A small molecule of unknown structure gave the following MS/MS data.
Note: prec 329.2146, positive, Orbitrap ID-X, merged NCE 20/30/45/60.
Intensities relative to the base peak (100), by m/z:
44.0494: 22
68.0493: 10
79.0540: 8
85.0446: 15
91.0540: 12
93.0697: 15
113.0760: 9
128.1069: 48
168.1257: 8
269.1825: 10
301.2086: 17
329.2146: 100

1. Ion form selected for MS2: [M+H]+
2. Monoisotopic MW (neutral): 328.2075
3. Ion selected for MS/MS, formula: C16H27F2N4O+
4. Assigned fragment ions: 128.1069 C7H14NO+, 93.0697 C7H9+, 91.0540 C7H7+, 85.0446 C5H6F+, 44.0494 C2H6N+
5. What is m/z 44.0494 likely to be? C2H6N+
6. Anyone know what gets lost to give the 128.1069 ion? C9H13F2N3
7. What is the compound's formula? C16H26F2N4O
8. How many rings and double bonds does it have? 5
9. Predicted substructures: methoxy, tertiary amine, piperidine
10. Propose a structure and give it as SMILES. C1(OC)CCN(Cc2cn(CCC3CCCC3(F)F)nn2)CC1
